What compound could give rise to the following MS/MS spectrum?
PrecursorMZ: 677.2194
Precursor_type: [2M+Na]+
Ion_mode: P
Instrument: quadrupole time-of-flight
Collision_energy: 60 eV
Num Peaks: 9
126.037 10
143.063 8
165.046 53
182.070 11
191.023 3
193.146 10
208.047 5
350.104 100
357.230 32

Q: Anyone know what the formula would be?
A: C16H17N5OS
Q: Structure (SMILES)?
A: Cc1nc(C(C)NC(=O)Nc2cnn(-c3ccccc3)c2)cs1
